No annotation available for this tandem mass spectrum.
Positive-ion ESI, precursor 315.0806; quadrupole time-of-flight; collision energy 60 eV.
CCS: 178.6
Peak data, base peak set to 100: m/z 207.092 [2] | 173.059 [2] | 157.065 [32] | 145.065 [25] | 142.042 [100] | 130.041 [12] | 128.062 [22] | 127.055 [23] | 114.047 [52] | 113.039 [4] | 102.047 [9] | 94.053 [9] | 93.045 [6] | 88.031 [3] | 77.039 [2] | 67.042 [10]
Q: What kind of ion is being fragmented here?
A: [M+H]+
Q: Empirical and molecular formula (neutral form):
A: C16H14N2O3S
Q: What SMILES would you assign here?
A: COc1ccc2cc(S(=O)(=O)Nc3ccncc3)ccc2c1
Q: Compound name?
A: 6-methoxy-N-(pyridin-4-yl)naphthalene-2-sulfonamide
